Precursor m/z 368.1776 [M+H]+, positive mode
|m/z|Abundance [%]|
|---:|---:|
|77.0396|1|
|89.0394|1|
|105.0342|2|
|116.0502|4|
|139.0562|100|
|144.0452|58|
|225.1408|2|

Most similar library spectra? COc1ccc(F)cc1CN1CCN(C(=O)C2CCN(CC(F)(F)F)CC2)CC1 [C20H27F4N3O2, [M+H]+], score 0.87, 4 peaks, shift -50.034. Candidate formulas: C13H24ClF2N7O (+1.2 ppm), C10H25ClF3N7O2 (-1.9 ppm), C21H22FN3O2 (+2.0 ppm), C11H26N7O5P (-8.1 ppm), C9H19F6N9 (+9.7 ppm); 59 CHNOPSFCl formulas within 10 ppm. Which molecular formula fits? C21H22FN3O2. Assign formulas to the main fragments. 139.0562 C8H8FO+. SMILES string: COc1ccc(CN2CCN(C(=O)c3c[nH]c4ccccc34)CC2)cc1F. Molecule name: 3-{4-[(3-fluoro-4-methoxyphenyl)methyl]piperazine-1-carbonyl}-1H-indole. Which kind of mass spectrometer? Bruker timsTOF Pro 2. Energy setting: 40 eV. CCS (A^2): 193.5.
